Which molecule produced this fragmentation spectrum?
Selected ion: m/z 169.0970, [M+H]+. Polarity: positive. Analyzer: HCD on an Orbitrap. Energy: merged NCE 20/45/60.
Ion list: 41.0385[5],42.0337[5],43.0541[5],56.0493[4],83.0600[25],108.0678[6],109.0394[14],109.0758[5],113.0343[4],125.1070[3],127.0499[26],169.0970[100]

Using [M+H]+, the arithmetic 169.0970 - 1.0073 gives 168.0897 Da for M.
There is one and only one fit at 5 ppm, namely C8H12N2O2 (error -0.9 ppm, RDBE 4).
Going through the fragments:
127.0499 C5H7N2O2+, loss of propene (C3H6)
109.0758 C6H9N2+, loss of C2H4O2
109.0394 C5H5N2O+, loss of C3H8O
108.0678 C6H8N2+, loss of C2H5O2
83.0600 C4H7N2+, loss of C4H6O2
43.0541 C3H7+, loss of C5H6N2O2
41.0385 C3H5+, loss of C5H8N2O2
Cleavage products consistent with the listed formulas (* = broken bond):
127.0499 *c1n[nH]c(C)c1C(=O)O
109.0394 *C(=O)c1c(*)n[nH]c1C
83.0600 *c1n[nH]c(C)c1*
The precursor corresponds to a C8H12N2O2 species with structure Cc1[nH]nc(C(C)C)c1C(=O)O.
